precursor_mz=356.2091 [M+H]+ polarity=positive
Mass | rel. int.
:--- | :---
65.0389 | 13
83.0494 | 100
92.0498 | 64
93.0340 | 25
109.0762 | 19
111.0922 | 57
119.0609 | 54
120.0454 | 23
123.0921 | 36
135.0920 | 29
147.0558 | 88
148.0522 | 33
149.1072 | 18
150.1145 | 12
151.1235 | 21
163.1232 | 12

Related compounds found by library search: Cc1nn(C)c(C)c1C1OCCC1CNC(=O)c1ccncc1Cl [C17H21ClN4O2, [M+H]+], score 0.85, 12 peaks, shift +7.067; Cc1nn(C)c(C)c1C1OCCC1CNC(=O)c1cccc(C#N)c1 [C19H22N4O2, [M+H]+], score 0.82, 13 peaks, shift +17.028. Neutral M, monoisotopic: 355.2008. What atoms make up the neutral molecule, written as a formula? C19H25N5O2. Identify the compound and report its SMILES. Cc1nn(C)c(C)c1C1OCCC1CNC(=O)c1cncnc1C1CC1. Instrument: Bruker timsTOF Pro 2. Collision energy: 60 eV. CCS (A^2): 184.5.
